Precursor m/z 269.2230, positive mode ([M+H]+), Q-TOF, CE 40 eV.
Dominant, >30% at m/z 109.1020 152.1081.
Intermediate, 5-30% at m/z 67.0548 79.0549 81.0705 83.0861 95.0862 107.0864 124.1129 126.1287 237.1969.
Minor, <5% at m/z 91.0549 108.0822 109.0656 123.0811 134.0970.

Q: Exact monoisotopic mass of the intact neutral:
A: 268.2151
Q: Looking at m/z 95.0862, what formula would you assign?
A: C7H11+
Q: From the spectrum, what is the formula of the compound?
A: C15H28N2O2
Q: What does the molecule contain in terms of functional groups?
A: methoxy; urea; pyrrolidine
Q: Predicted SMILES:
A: COCC(NC(=O)N1CC2CCCCC2C1)C(C)C
Q: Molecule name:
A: N-(1-methoxy-3-methylbutan-2-yl)-octahydro-1H-isoindole-2-carboxamide
